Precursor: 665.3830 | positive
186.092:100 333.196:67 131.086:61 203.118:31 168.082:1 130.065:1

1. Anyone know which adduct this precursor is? [2M+H]+
2. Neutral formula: C22H24N2O
3. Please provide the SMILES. O=C(CCCc1c[nH]c2ccccc12)NC1CCCc2ccccc21
4. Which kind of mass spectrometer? Bruker timsTOF Pro 2
5. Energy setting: stepped 20/40/60 eV
6. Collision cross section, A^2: 263.6
